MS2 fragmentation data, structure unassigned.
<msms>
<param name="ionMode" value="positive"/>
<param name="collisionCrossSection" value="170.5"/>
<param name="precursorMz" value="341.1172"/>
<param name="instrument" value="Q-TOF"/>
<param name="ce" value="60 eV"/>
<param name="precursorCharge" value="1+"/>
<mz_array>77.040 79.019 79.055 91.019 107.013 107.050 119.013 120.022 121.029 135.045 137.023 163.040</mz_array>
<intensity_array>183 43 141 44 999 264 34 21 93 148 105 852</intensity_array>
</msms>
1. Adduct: [M+H]+
2. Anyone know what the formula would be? C15H20N2O5S
3. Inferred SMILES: CC1CN(C(=O)c2cccc3c2OCCO3)CCN1S(C)(=O)=O
